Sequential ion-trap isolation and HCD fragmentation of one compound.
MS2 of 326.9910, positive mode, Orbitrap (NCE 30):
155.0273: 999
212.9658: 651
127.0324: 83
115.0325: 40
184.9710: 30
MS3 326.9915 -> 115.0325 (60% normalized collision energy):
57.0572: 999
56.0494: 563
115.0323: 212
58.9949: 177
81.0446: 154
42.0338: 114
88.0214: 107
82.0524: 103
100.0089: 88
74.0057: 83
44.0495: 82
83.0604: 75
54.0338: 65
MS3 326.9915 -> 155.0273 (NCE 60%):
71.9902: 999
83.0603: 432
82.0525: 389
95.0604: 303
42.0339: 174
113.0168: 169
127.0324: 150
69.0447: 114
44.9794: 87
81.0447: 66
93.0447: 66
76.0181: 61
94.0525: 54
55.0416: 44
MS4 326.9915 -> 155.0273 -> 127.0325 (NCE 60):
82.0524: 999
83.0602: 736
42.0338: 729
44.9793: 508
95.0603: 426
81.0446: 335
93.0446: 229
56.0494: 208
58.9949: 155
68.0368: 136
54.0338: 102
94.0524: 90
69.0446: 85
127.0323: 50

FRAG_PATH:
C11H12BrN4OS+ -(C7H5BrN2O)-> C4H7N2S+
C11H12BrN4OS+ -(C5H5BrN2)-> C6H7N2OS+ -(CO)-> C5H7N2S+
1. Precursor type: [M+H]+
2. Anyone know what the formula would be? C11H11BrN4OS
3. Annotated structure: Cn1ccnc1SCC(=O)Nc1ccc(Br)cn1
